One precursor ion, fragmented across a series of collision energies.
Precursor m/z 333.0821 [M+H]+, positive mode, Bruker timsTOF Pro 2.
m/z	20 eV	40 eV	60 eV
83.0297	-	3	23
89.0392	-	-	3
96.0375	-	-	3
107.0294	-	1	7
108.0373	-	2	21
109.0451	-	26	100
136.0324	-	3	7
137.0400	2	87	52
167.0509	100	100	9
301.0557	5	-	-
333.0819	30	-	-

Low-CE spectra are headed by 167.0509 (C9H8FO2+); high-CE spectra are headed by 109.0451 (C7H6F+).
1. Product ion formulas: 167.0509 C9H8FO2+, 137.0400 C8H6FO+, 109.0451 C7H6F+, 108.0373 C7H5F+
2. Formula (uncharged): C15H13FN4O2S
3. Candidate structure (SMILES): COC(=O)c1ccc(F)c(CSc2ncnc3c2cnn3C)c1
